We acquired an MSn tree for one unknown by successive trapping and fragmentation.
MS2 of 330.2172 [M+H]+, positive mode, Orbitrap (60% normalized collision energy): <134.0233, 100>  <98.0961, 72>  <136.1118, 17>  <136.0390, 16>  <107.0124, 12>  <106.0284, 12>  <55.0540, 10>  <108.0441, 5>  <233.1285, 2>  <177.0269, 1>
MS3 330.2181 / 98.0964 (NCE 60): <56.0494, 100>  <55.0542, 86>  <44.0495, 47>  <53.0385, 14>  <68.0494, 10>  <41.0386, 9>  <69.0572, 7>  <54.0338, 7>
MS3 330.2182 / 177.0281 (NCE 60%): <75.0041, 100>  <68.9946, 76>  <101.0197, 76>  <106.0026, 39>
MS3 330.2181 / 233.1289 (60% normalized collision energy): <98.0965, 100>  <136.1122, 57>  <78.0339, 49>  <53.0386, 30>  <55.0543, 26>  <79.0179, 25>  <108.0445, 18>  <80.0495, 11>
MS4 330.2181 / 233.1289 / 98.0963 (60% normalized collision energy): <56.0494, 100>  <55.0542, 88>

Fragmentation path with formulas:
C19H28N3O2+, minus C13H16N2O2 gives C6H12N+
C19H28N3O2+, minus C6H11N gives C13H17N2O2+, minus C7H5NO2 gives C6H12N+
FORMULA	C19H27N3O2
SMILES	O=C(c1cncc(C(=O)N2CCCCCC2)c1)N1CCCCCC1
